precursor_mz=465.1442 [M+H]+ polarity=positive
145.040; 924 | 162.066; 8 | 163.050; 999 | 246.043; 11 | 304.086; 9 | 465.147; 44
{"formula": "C23H21ClN6O3", "precursor_ion": "C23H22ClN6O3+", "fragments": "163.050 C8H7N2O2+; 145.040 C8H5N2O+", "rdbe": "16", "name": "THPP-1", "smiles": "COCCOc1nc(-c2ccc(Cl)nc2)nc2c1CN(C(=O)c1ncn3ccccc13)CC2", "instrument": "Orbitrap ID-X", "collision_energy": "NCE 20%"}
